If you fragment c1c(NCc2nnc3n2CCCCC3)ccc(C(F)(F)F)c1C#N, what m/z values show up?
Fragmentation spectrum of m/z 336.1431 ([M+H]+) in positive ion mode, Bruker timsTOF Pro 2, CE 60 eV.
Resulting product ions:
96.0560 100.0 = C4H6N3+
152.0313 84.8 = C8H4F2N+
138.1031 68.4 = C7H12N3+
122.0718 54.7 = C6H8N3+
150.1033 54.1 = C8H12N3+
83.0478 50.1 = C3H5N3+
179.0421 39.6 = C9H5F2N2+
136.0874 38.7 = C7H10N3+
159.0360 33.8 = C9H4FN2+
96.0812 23.9
125.0202 14.7 = C7H3F2+
82.0400 12.6 = C3H4N3+
69.0699 11.2 = C5H9+
82.0528 10.1
110.0715 9.7 = C5H8N3+
132.0251 9.6 = C8H3FN+
CCS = 175.4
